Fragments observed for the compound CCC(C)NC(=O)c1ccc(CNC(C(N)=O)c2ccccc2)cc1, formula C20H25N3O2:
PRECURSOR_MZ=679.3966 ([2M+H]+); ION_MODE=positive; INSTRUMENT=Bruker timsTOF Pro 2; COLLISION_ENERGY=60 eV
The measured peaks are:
strong (>30%): 190.123 295.181
medium (5-30%): 91.054 105.069 106.065 134.060 162.129
weak (<5%): 72.081 119.086 172.113
Ion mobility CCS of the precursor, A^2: 267.5
